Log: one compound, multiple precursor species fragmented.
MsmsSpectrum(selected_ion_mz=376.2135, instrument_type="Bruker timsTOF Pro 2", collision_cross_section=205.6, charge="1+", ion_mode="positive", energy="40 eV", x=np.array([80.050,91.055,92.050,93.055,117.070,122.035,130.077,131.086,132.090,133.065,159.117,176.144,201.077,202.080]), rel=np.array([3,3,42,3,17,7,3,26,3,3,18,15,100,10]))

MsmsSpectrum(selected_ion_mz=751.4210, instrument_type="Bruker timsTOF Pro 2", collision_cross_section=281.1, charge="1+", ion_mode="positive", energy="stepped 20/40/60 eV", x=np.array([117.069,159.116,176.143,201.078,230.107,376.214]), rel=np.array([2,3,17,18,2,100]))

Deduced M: 375.2062 from 376.2135 as [M+H]+, 375.2069 from 751.4210 as [2M+H]+.
What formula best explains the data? C22H25N5O
MS2 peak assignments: from the [2M+H]+ precursor, 376.214 C22H26N5O+, 201.078 C10H9N4O+, 176.143 C12H18N+, 159.116 C12H15+
Which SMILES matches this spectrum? CCc1ccc(C2CCN(C(=O)Nc3ccn(Cc4ccncc4)n3)C2)cc1
